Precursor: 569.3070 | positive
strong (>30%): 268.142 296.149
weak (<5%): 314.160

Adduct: [2M+Na]+
Formula: C14H19N5O
Smiles: c1cc2nnnn2cc1C(=O)NC1CCC(C)(C)CC1
Instrument: Bruker timsTOF Pro 2
Collision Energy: 40 eV
Ccs: 280.2
